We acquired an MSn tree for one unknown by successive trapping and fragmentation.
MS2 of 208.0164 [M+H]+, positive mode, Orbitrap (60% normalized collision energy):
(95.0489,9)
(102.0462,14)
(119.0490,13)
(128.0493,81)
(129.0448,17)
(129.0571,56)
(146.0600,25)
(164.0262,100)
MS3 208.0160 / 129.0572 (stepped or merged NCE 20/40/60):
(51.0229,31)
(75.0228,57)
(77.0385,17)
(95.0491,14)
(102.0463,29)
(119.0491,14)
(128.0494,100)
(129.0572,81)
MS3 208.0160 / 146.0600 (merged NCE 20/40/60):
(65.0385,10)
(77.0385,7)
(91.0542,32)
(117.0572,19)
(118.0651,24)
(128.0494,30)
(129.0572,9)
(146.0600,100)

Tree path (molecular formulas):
C10H7ClNO2+, minus CClO2 gives C9H7N+
FORMULA	C10H6ClNO2
SMILES	O=C(O)c1ccc2ncccc2c1Cl
